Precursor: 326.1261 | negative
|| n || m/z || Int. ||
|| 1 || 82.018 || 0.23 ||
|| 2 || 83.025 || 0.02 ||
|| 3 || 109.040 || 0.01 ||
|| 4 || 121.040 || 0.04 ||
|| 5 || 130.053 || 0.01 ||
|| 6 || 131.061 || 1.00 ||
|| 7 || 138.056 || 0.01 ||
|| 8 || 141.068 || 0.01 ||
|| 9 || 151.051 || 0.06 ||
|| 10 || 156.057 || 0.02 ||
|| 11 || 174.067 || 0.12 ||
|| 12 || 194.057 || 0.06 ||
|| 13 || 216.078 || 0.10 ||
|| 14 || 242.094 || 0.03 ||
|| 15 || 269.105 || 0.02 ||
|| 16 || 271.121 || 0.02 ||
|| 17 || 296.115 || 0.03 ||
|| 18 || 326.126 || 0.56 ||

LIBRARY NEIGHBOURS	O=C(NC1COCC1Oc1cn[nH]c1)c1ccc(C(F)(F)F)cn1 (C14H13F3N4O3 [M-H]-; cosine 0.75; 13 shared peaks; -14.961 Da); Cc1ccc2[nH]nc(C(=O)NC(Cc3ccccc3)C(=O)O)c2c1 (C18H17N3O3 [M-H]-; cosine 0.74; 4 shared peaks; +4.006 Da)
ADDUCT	[M-H]-
NEUTRAL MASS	327.1331
FORMULA	C16H17N5O3
FRAGMENTS	216.078 C11H10N3O2-, 174.067 C9H8N3O-, 131.061 C8H7N2-
SMILES	O(c1cn[nH]c1)C1COCC1NC(=O)c1cnn2ccc(C)cc12
INSTRUMENT	Bruker timsTOF Pro 2
COLLISION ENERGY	stepped 20/40/60 eV
CCS	174.4
